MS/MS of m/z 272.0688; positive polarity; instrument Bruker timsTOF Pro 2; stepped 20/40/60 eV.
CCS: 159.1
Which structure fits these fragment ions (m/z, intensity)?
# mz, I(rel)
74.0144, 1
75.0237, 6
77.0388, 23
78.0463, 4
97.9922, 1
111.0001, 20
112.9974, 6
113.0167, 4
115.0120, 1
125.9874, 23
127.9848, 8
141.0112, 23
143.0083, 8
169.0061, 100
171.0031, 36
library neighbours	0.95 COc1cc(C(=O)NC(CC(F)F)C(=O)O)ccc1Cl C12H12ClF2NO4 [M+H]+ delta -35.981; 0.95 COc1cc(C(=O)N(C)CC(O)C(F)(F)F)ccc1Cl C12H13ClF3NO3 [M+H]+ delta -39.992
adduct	[M+H]+
candidate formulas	C7H11F2N3O6 (-0.3 ppm), C12H14ClNO4 (+1.4 ppm), C11H14NO5P (+2.1 ppm), C8H15F2N3OS2 (-3.5 ppm), C18H9NO2 (-6.7 ppm); 30 CHNOPSFCl formulas within 10 ppm
formula	C12H14ClNO4
diagnostic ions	77.0388 = phenyl
smiles	CCN(CC(=O)O)C(=O)c1ccc(Cl)c(OC)c1
